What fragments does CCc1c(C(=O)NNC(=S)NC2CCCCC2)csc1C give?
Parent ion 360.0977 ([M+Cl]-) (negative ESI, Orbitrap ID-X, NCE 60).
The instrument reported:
msms = [(183.0588, 999), (57.0088, 179, "CHN2O-"), (123.0920, 146), (71.9782, 62, "CN2S-"), (154.0200, 59), (57.9750, 59, "CNS-"), (149.0708, 34), (125.0429, 33, "C7H9S-")]
